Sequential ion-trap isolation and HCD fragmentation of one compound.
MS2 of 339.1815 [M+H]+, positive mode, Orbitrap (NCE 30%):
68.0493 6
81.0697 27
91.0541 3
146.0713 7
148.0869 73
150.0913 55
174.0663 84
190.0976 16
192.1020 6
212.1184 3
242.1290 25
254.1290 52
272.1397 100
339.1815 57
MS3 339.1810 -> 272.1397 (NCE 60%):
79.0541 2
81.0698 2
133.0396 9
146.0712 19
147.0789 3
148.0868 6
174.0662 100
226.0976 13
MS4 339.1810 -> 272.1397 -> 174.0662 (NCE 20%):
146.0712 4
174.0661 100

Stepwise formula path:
C19H23N4O2+ -(C4H5N)-> C15H18N3O2+ -(C6H10O)-> C9H8N3O+
{"formula": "C19H22N4O2", "name": "N-(2-methyl-1H-benzimidazol-6-yl)-2-[4-(1H-pyrrol-1-yl)tetrahydro-2H-pyran-4-yl]acetamide", "smiles": "Cc1nc2ccc(NC(=O)CC3(n4cccc4)CCOCC3)cc2[nH]1"}
